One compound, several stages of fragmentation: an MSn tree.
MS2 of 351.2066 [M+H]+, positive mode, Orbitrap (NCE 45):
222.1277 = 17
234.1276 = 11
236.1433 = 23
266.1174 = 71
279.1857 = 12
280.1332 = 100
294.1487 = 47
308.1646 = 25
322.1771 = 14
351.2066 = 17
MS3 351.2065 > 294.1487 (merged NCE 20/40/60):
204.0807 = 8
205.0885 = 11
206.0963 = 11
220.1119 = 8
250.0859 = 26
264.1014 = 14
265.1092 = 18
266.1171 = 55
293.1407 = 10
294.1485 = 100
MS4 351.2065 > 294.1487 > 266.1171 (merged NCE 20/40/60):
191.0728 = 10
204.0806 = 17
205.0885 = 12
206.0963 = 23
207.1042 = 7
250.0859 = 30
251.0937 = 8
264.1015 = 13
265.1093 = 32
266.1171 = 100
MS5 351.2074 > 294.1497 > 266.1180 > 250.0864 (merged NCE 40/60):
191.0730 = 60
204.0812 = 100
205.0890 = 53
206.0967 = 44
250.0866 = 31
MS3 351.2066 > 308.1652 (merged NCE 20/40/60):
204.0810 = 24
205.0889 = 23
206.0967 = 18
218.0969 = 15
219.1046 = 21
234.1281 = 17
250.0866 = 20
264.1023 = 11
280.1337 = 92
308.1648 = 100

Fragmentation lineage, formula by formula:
C22H27N2O2+ -(C3H7N)-> C19H20NO2+ -(C2H4)-> C17H16NO2+ -(CH4)-> C16H12NO2+
C22H27N2O2+ -(C2H5N)-> C20H22NO2+
1. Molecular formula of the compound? C22H26N2O2
2. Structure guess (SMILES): CCOC(=O)C1=CC2(CC)CCCN3CCc4c(n1c1ccccc41)C32
3. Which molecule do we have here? vinpocetine
4. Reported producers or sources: Catharanthus roseus
